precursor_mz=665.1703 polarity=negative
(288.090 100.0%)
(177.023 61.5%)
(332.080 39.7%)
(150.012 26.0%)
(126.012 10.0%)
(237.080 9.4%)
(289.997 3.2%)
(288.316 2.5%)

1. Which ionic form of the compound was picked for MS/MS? [2M-H]-
2. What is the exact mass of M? 333.0880
3. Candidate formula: C16H16ClN3O3
4. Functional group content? carboxylic acid; amide; benzene ring; piperidine; pyrazole; aryl chloride
5. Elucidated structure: C(=O)(O)C1CCCN(C(=O)c2cnn(-c3cccc(Cl)c3)c2)C1
6. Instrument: Bruker timsTOF Pro 2
7. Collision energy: 60 eV
8. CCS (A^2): 242.4
